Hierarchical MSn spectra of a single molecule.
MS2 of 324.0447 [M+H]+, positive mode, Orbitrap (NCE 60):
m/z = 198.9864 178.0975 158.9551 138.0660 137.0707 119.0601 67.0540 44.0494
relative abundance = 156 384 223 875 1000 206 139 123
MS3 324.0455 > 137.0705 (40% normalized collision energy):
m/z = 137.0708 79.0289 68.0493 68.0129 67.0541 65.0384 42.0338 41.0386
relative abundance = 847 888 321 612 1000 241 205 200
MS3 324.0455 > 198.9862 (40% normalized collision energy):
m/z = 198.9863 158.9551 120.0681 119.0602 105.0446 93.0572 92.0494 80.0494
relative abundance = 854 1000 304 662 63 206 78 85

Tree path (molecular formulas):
C12H15BrN5O+ -(C5H6BrN3)-> C7H9N2O+
C12H15BrN5O+ -(C5H7N3O)-> C7H8BrN2+
1. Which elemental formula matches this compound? C12H14BrN5O
2. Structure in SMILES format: COc1cc(N2CC(Cn3cc(Br)cn3)C2)ncn1
